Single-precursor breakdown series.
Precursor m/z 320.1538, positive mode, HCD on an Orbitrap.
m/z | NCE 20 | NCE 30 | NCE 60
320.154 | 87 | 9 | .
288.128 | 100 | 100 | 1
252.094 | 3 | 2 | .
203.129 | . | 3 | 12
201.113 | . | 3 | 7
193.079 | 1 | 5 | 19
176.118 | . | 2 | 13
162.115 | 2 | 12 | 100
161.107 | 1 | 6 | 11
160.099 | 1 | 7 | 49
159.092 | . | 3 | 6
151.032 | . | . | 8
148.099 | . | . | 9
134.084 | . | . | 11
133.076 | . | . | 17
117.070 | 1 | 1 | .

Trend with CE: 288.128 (C14H18N5S+) dominant early, 162.115 (C10H14N2+) dominant late.
Question: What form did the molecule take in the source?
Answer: [M+H]+
Question: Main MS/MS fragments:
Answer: 288.128 C14H18N5S+; 176.118 C10H14N3+; 162.115 C10H14N2+; 161.107 C10H13N2+; 160.099 C10H12N2+; 134.084 C8H10N2+; 133.076 C8H9N2+
Question: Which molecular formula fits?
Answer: C15H21N5OS
Question: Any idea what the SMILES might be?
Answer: COC(C)c1nsc(NCc2ccnc(N3CCCC3)c2)n1
